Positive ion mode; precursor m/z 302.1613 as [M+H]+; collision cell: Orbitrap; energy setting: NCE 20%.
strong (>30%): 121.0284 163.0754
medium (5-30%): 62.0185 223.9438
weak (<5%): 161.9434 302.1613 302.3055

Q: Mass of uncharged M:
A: 301.1539
Q: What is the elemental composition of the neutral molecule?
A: C15H19N5O2
Q: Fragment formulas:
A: 163.0754 C10H11O2+, 121.0284 C7H5O2+
Q: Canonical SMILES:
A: CC(C)Oc1ccc(C(=O)N2CCC(c3nn[nH]n3)C2)cc1
